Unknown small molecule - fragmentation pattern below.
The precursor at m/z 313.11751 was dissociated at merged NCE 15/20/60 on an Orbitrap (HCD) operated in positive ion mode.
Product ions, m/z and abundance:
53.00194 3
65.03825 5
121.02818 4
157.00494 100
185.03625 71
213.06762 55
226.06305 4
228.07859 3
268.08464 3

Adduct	[M+H]+
Formula	C12H17ClN6O2
Smiles	CCOc1cc(CNn2nnnc2N)cc(Cl)c1OCC
Name	N~1~-(3-chloro-4,5-diethoxybenzyl)-1H-tetrazole-1,5-diamine
